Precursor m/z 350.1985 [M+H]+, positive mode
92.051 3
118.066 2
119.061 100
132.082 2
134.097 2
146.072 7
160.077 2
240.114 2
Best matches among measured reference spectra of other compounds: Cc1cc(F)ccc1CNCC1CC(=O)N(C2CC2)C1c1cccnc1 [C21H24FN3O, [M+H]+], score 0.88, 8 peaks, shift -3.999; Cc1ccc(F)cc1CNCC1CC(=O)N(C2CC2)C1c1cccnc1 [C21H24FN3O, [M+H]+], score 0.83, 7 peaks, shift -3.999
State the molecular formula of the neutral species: C20H23N5O
Precursor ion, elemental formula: C20H24N5O+
Report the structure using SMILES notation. Cn1cc(CNCC2CC(=O)N(C3CC3)C2c2cccnc2)cc1C#N
MS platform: Bruker timsTOF Pro 2
CE: 40 eV
